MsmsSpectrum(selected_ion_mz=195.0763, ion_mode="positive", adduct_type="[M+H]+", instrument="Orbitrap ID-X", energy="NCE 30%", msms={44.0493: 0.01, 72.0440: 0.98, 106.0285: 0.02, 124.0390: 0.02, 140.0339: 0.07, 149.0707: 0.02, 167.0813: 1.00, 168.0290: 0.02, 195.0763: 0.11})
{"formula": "C9H10N2O3", "groups": "carboxylic acid; amide; pyridine", "smiles": "CN(C)C(=O)c1ccc(C(=O)O)nc1"}
